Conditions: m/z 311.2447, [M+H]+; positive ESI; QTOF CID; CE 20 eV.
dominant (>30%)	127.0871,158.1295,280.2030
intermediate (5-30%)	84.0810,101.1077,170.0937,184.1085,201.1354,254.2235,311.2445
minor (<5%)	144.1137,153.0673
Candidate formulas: C9H30N10S (-0.4 ppm), C16H30N4O2 (+1.8 ppm), C14H29F3N4 (+9.6 ppm), C11H28F2N8 (-9.9 ppm); 7 CHNOPSFCl formulas within 10 ppm
What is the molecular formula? C16H30N4O2
Which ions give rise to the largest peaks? 280.2030 C15H26N3O2+; 254.2235 C14H28N3O+; 201.1354 C8H17N4O2+; 170.0937 C7H12N3O2+; 158.1295 C7H16N3O+; 127.0871 C6H11N2O+; 101.1077 C5H13N2+; 84.0810 C5H10N+
Determine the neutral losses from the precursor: CH5N (methylamine) to 280.2030
Please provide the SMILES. CNC(=O)NC1CCN(C(=O)NC2CCCCCCC2)CC1
Compound: N-cyclooctyl-4-[(methylcarbamoyl)amino]piperidine-1-carboxamide
